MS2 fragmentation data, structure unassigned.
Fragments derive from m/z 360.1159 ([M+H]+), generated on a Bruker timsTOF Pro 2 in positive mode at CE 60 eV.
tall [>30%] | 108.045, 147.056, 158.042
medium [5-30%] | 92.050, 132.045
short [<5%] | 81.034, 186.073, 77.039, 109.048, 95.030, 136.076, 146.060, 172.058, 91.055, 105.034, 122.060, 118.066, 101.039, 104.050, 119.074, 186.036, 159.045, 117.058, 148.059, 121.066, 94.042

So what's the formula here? C18H15F2N3O3
Enter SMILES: O=C(CCn1ncc(=O)c2ccccc21)Nc1ccc(OC(F)F)cc1
